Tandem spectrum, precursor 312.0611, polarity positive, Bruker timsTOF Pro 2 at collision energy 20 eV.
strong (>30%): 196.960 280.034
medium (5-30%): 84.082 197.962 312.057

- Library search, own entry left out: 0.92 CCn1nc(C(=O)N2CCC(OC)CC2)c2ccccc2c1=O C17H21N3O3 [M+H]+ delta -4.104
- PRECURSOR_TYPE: [M+H-H2O]+
- Exact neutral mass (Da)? 329.0627
- Deduce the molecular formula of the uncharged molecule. C14H20BrNO3
- List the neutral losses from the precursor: CH4O (methanol) to 280.034
- Translate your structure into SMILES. COCCC(C)(O)CNC(=O)c1ccc(Br)c(C)c1
- What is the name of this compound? 4-bromo-N-(2-hydroxy-4-methoxy-2-methylbutyl)-3-methylbenzamide
